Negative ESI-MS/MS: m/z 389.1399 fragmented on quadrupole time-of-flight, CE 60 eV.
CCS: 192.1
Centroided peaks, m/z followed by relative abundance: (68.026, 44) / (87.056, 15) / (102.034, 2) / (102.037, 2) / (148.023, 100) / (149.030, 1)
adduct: [M+HCOO]-
formula: C16H20N6OS
smiles: C(CN(C)CC(=O)NCCc1nc2ccccc2s1)n1cnnc1
